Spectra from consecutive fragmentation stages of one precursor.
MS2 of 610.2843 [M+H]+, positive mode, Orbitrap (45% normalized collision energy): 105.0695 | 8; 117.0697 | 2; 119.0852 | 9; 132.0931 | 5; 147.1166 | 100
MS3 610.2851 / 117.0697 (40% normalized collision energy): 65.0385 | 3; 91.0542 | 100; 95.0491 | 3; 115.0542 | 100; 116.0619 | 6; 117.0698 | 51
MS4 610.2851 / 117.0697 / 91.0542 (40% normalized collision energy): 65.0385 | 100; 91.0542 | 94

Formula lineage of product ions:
C35H40N5O3S+, minus C26H31N5O3S gives C9H9+, minus C2H2 gives C7H7+
{"formula": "C35H39N5O3S", "smiles": "CCn1c(CCCc2ccc(-c3ccc(NS(=O)(=O)c4ccccc4)cn3)cc2)nn(Cc2ccc(C(C)(C)C)cc2)c1=O"}
